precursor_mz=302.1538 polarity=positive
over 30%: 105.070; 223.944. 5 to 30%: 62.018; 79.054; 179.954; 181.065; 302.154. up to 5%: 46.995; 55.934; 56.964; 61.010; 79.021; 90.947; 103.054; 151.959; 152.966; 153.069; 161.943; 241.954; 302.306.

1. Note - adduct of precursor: [M+H]+
2. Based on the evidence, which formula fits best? C21H19NO
3. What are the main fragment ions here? 181.065 C13H9O+, 153.069 C12H9+, 105.070 C8H9+, 103.054 C8H7+, 79.054 C6H7+
4. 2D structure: Cc1ccc(CNC(=O)c2ccc(-c3ccccc3)cc2)cc1
5. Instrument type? Orbitrap ID-X
6. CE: stepped or merged NCE 20/30/60
